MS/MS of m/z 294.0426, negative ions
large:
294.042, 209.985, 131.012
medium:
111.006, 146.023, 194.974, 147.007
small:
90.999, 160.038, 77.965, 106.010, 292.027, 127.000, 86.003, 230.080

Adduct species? [M-H]-. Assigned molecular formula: C11H12F3NO3S. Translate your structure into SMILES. O=S(=O)(NCC(O)C1CC1)c1cc(F)c(F)c(F)c1. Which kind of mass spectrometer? Bruker timsTOF Pro 2. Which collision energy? 20/40/60 eV combined. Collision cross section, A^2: 157.8.
